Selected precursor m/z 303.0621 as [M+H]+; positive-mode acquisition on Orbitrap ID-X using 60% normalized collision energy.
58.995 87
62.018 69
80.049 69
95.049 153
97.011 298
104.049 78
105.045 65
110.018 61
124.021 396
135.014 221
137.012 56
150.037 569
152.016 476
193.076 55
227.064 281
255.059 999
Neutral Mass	302.0548
Candidate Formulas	C8H16Cl2N4O4 (-0.1 ppm), C15H14N2OS2 (+0.2 ppm), C12H10ClF3N4 (+0.7 ppm); 29 CHNOPSFCl formulas within 5 ppm
Formula	C15H14N2OS2
Fragments	255.059 C14H11N2OS+; 227.064 C13H11N2S+
